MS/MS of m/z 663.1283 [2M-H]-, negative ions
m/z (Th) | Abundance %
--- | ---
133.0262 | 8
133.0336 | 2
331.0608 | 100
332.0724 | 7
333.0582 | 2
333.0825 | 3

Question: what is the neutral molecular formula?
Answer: C15H13ClN4O3
Question: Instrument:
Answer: Bruker timsTOF Pro 2
Question: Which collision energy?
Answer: stepped 20/40/60 eV
Question: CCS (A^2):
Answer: 255.6
